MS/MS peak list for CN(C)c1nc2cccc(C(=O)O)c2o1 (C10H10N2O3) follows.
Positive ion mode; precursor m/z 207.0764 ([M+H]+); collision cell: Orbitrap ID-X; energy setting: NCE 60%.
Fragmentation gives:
146.047;100 | 174.042;65 | 148.063;39 | 192.053;35 | 65.038;31 | 91.041;23 | 105.021;20 | 67.041;19 | 118.052;18 | 120.044;18 | 123.031;17 | 147.055;15
